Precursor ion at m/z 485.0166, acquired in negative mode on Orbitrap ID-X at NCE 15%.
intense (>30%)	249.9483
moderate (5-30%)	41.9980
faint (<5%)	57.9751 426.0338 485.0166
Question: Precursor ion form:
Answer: [M-H]-
Question: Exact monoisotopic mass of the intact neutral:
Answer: 486.0223
Question: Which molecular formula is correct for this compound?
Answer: C17H19IN4O3S
Question: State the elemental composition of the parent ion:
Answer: C17H18IN4O3S-
Question: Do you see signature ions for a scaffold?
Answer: 41.9980 = cyanate
Question: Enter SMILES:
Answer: CCCCOC(=O)c1ccc(NC(=S)NC(=O)c2c(I)cnn2C)cc1
